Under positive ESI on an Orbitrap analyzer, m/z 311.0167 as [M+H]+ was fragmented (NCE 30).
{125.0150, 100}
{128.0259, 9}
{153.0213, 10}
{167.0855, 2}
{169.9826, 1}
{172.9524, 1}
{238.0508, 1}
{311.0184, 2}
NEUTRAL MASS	310.0098
CANDIDATE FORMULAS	C14H12Cl2N2S (-1.3 ppm), C8H11Cl2F3N2O3 (-1.5 ppm), C20H6O2S (+1.8 ppm), C11H6F4O6 (-2.0 ppm), C10H4F2N6O2S (+3.1 ppm); 43 CHNOPSFCl formulas within 5 ppm
FORMULA	C14H12Cl2N2S
FRAGMENTS	128.0259 C6H7ClN+; 125.0150 C7H6Cl+
GROUPS	aniline nitrogen; benzene ring; aryl chloride
SMILES	S=C(NCc1cccc(Cl)c1)Nc1ccc(Cl)cc1
